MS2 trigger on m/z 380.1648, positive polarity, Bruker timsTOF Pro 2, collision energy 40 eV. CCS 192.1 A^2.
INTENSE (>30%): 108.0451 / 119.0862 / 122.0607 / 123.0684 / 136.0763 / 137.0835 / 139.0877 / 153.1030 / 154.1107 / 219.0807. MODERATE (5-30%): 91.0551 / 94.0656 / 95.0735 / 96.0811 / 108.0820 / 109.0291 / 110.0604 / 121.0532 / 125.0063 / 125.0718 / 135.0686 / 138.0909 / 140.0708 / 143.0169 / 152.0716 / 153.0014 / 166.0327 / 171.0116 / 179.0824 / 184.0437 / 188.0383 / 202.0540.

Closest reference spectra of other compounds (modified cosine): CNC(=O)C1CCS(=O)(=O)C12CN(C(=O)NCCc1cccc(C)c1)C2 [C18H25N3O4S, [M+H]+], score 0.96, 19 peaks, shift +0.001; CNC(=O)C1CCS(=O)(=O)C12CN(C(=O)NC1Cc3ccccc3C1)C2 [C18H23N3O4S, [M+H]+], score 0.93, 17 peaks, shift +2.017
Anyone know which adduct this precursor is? [M+H]+
What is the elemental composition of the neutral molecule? C18H25N3O4S
Identify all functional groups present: amide, sulfone, urea, benzene ring
Annotation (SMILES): CCc1cccc(CNC(=O)N2CC3(C2)C(C(=O)NC)CCS3(=O)=O)c1
